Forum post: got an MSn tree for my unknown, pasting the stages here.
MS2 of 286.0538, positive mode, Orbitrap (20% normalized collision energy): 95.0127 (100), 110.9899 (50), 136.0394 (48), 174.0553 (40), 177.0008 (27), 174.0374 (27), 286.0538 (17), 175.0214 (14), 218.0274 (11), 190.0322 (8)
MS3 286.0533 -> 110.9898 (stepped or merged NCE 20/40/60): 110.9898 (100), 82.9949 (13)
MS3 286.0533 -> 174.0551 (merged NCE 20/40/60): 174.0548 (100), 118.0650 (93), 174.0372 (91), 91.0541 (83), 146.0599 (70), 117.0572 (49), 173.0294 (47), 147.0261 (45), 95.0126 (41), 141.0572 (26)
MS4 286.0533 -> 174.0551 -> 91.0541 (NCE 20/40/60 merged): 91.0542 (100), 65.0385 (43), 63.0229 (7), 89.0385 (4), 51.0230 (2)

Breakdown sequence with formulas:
C15H12NO3S+ -(C5H4OS)-> C10H8NO2+
adduct	[M+H-H2O]+
formula	C15H13NO4S
smiles	O=C(NCC(O)c1ccc(-c2cccs2)o1)c1ccco1
